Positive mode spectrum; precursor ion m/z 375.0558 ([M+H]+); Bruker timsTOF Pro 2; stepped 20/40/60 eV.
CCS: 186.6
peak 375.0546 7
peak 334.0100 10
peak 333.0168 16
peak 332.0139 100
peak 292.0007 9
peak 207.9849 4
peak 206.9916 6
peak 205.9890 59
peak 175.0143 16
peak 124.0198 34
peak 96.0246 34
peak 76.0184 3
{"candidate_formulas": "C14H13F3N4OS2 (+0.6 ppm), C18H12ClF5O (-3.1 ppm), C15H16ClFN2O4S (-4.8 ppm), C13H12ClF5N2O3 (+7.7 ppm), C19H13F2O4P (-9.2 ppm); 185 CHNOPSFCl formulas within 10 ppm", "formula": "C14H13F3N4OS2", "fragments": "332.0139 C12H9F3N3OS2+, 292.0007 C12H7FN3OS2+, 205.9890 C7H3F3NOS+", "groups": "amide; tertiary amine; thioether; pyridine; thiazole; trifluoromethyl", "smiles": "N1(C)CCc2nc(NC(=O)c3cccnc3SC(F)(F)F)sc2C1", "name": "N-{5-methyl-4H,5H,6H,7H-[1,3]thiazolo[5,4-c]pyridin-2-yl}-2-[(trifluoromethyl)sulfanyl]pyridine-3-carboxamide"}
